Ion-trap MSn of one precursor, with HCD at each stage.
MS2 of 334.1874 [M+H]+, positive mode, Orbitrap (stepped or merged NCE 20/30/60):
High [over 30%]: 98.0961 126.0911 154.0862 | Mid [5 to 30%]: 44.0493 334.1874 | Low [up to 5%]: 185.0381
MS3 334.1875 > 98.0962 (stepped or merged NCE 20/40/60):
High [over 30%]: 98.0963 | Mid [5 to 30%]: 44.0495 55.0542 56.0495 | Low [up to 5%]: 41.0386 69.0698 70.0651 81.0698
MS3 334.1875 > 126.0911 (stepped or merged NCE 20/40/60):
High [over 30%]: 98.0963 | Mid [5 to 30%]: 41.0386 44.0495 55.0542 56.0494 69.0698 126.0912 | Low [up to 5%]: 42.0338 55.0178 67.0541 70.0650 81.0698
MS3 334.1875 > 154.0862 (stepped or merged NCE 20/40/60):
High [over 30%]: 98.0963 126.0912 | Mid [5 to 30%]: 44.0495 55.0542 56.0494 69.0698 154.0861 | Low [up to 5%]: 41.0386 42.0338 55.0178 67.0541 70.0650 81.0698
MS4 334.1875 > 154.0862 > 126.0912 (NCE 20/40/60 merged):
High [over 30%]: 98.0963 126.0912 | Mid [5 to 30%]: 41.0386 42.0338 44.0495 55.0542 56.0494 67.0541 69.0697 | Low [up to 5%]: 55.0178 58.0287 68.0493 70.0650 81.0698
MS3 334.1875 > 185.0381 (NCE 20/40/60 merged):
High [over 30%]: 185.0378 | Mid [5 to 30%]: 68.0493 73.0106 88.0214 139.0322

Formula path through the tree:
C16H24N5O3+ -(C10H12N4O3)-> C6H12N+
C16H24N5O3+ -(C9H12N4O2)-> C7H12NO+
C16H24N5O3+ -(C8H12N4O)-> C8H12NO2+ -(CO)-> C7H12NO+
State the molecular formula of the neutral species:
C16H23N5O3
What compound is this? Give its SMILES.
O=C(CN1CCCCCC1=O)NC1CCN(c2ncc[nH]c2=O)C1
